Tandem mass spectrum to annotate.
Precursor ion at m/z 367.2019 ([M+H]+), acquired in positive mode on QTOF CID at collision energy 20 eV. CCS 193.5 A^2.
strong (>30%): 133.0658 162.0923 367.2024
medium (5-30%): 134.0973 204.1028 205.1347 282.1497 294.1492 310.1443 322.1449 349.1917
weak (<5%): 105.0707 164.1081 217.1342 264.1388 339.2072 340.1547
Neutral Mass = 366.1943
Fragments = 349.1917 C22H25N2O2+; 322.1449 C20H20NO3+; 294.1492 C19H20NO2+; 282.1497 C18H20NO2+; 205.1347 C12H17N2O+; 204.1028 C12H14NO2+; 162.0923 C10H12NO+; 133.0658 C9H9O+
Formula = C22H26N2O3
Smiles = CCN(Cc1ccc(C(=O)N(C)C)cc1)C(=O)C1OCCc2ccccc21
